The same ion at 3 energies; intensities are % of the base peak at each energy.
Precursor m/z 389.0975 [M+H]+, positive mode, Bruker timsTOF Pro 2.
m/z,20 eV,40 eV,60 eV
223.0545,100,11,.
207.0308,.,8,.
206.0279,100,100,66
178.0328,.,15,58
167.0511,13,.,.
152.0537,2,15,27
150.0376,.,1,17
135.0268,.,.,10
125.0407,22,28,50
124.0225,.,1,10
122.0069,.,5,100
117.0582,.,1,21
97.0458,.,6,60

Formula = C19H17FN2O4S
Smiles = CC1Sc2ccc(C(=O)NC(CC(=O)O)c3ccc(F)cc3)cc2NC1=O
Name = 3-(4-fluorophenyl)-3-[(2-methyl-3-oxo-3,4-dihydro-2H-1,4-benzothiazin-6-yl)formamido]propanoic acid
